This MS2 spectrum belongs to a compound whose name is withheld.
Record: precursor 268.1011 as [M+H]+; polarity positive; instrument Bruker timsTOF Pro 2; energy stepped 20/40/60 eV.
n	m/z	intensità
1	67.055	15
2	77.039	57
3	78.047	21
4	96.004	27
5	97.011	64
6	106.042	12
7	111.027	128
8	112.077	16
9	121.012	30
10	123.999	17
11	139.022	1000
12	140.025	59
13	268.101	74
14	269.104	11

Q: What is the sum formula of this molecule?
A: C13H17NO3S
Q: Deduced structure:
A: CCc1ccsc1C(=O)N1CCC(C(=O)O)CC1
Q: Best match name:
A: 1-(3-ethylthiophene-2-carbonyl)piperidine-4-carboxylic acid
